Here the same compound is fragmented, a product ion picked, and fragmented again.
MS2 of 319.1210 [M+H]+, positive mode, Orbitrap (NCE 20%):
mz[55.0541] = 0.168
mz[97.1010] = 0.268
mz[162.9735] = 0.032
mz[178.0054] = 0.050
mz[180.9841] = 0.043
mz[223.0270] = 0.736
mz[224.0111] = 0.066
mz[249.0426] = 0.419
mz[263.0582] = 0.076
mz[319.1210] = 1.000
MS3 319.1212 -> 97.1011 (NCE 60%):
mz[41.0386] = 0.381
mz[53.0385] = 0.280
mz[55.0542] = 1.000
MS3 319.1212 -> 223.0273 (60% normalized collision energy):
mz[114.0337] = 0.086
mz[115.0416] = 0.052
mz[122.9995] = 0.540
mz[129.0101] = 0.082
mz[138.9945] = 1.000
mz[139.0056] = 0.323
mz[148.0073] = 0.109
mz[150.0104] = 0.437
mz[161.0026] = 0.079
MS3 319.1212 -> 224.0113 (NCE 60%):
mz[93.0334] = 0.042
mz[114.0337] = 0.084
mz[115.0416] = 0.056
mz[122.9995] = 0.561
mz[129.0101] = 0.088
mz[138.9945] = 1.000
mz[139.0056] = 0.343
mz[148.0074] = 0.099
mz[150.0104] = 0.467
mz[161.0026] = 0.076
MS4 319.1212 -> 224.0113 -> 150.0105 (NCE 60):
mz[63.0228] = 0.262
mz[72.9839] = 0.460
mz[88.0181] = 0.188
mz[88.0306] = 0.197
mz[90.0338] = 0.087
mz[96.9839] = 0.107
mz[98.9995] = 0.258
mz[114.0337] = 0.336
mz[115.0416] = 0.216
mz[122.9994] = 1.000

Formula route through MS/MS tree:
C17H20ClN2O2+ -(C10H7ClN2O2)-> C7H13+
C17H20ClN2O2+ -(C7H12)-> C10H8ClN2O2+
{"formula": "C17H19ClN2O2", "smiles": "CC1CCCC(C)N1C(=O)c1cc(-c2ccccc2Cl)on1", "name": "1-{[5-(2-chlorophenyl)-3-isoxazolyl]carbonyl}-2,6-dimethylpiperidine"}
